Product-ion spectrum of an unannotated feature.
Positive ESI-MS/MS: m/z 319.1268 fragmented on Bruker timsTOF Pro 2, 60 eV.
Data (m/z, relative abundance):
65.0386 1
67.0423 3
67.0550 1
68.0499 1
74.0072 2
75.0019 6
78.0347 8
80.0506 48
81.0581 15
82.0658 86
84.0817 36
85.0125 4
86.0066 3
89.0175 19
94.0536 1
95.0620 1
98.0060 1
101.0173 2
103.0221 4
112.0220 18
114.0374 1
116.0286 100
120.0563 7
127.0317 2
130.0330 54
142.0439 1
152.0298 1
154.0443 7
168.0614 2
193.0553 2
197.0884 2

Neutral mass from [M+H]+: 319.1268 - 1.0073 = 318.1195 Da.
Mass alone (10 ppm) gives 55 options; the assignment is C12H22N4O2S2, error +3.5 ppm, RDBE 4.
Can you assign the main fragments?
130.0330 C5H8NOS+, loss of C7H15N3OS
116.0286 C3H6N3S+, loss of C9H17NO2S
84.0817 C5H10N+, loss of C7H13N3O2S2; tetrahydropyridinium (piperidine type)
82.0658 C5H8N+, loss of C7H15N3O2S2
81.0581 C5H7N+, loss of C7H16N3O2S2
80.0506 C5H6N+, loss of C7H17N3O2S2
78.0347 C5H4N+, loss of C7H19N3O2S2
With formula C12H22N4O2S2, the structure that explains the spectrum is CC(C)(C)S(=O)(=O)N1CCC(Nc2nc(C)ns2)CC1.
